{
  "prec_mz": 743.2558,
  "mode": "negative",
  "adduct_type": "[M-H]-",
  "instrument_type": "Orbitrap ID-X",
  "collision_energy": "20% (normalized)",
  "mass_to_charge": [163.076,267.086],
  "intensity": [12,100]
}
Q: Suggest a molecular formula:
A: C37H44O16
Q: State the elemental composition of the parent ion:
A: C37H43O16-
Q: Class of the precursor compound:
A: Organooxygen compounds / Carbohydrates and carbohydrate conjugates
Q: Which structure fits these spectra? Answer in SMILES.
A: CC(=O)OC(C)C(O)(Cc1ccc(O)cc1)C(=O)OC(C)C(O)(Cc1ccc(O)cc1)C(=O)OCc1ccc(OC2OC(CO)C(O)C(O)C2O)cc1
